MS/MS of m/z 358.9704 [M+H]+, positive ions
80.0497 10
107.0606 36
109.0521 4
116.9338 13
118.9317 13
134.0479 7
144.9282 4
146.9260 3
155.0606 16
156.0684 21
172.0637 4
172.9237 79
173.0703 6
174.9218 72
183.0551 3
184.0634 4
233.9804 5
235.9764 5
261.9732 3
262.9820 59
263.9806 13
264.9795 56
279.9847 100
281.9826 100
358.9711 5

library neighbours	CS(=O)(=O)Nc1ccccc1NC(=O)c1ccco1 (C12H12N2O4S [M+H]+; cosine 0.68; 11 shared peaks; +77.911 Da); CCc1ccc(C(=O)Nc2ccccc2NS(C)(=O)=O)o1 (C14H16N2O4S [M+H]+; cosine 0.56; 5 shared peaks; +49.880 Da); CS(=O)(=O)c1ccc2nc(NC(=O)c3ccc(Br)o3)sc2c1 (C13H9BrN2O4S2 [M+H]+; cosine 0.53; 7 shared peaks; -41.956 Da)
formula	C12H11BrN2O4S
smiles	c1cccc(NS(C)(=O)=O)c1NC(=O)c1ccc(Br)o1
instrument	Bruker timsTOF Pro 2
collision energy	20/40/60 eV combined
ccs	167.7
